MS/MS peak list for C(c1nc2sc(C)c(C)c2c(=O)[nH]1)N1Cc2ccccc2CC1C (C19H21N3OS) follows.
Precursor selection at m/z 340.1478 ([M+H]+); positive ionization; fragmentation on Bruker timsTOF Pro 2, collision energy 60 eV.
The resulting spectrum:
91.055	41	C7H7+
129.071	10	C10H9+
131.086	65	C10H11+
132.086	11
138.038	10
160.113	15	C11H14N+
166.033	100
193.044	17	C9H9N2OS+
